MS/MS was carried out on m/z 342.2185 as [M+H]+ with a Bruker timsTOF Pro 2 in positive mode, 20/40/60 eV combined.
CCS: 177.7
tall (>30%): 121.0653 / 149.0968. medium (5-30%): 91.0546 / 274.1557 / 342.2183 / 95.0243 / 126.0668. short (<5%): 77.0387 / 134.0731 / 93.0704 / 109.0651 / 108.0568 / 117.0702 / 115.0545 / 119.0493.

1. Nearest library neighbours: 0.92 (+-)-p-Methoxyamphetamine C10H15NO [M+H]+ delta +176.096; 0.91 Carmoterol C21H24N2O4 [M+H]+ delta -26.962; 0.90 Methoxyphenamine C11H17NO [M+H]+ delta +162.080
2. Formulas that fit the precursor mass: C15H30F3N3S (-0.1 ppm), C20H27N3O2 (+2.6 ppm), C10H28FN9OS (-2.7 ppm), C17H31ClF3N (+4.4 ppm), C17H28F5N (-8.7 ppm); 29 CHNOPSFCl formulas within 10 ppm
3. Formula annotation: C20H27N3O2
4. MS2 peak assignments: 274.1557 C15H20N3O2+; 149.0968 C10H13O+; 126.0668 C5H8N3O+; 121.0653 C8H9O+; 95.0243 C4H3N2O+; 91.0546 C7H7+; 77.0387 C6H5+
5. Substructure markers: 121.0653 = methoxybenzyl; 91.0546 = benzyl/tropylium; 77.0387 = phenyl
6. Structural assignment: COc1ccc(CC(C)N(C)C(=O)c2ccnn2C2CCCC2)cc1
